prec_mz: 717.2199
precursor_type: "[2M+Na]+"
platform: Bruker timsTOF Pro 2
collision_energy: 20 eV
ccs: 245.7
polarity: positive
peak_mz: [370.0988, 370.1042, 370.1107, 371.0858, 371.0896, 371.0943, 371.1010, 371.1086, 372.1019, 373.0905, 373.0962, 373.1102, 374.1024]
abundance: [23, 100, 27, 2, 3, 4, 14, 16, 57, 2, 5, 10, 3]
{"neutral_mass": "347.1149", "formula": "C16H18ClN5O2", "precursor_ion": "C32H36Cl2N10NaO4+", "fragments": "370.1042 C16H18ClN5NaO2+"}
